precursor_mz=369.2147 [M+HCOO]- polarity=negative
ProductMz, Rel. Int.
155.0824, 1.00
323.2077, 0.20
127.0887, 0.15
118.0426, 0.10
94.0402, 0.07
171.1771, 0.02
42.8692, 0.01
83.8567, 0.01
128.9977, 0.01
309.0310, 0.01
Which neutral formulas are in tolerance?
C16H28N4O3 (+1.1 ppm), C14H30F2N4S (+1.8 ppm), C9H25FN10O2 (+5.9 ppm); 17 CHNOPSFCl formulas within 10 ppm
What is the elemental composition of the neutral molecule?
C16H28N4O3
Which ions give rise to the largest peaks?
323.2077 C16H27N4O3-; 155.0824 C7H11N2O2-; 127.0887 C6H11N2O-; 94.0402 C4H4N3-
Key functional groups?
amide, lactam, urea, piperidine
Structure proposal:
CC(C)(C)C(NC(N)=O)C(=O)N1CCC(N2CCCC2=O)CC1
Instrument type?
Bruker timsTOF Pro 2
Which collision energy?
40 eV
CCS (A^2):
187.8
